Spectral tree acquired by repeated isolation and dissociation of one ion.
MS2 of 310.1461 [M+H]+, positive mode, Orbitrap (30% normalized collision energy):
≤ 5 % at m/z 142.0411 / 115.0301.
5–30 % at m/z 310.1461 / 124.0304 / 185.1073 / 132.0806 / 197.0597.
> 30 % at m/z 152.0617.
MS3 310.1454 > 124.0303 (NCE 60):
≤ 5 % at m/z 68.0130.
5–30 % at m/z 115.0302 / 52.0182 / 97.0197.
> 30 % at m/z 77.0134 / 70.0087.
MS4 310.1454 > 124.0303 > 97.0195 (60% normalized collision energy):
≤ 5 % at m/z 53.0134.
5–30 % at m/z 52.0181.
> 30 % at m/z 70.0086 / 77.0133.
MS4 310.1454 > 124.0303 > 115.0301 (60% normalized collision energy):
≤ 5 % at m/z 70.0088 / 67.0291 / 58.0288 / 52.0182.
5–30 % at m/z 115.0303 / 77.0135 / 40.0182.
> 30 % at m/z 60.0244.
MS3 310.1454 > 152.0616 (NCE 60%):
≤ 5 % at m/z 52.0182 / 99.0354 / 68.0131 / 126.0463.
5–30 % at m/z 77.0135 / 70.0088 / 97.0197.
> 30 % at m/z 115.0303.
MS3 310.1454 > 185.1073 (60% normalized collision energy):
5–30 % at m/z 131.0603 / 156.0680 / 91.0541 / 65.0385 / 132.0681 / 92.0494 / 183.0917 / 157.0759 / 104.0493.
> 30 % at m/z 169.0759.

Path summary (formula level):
C17H17FN5+ -(C12H14N2)-> C5H3FN3+ -(CHN)-> C4H2FN2+
C17H17FN5+ -(C10H10N2)-> C7H7FN3+
C17H17FN5+ -(C5H4FN3)-> C12H13N2+
So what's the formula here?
C17H16FN5
SMILES:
Fc1cnc(N2CC(n3c(C4CC4)nc4ccccc43)C2)nc1
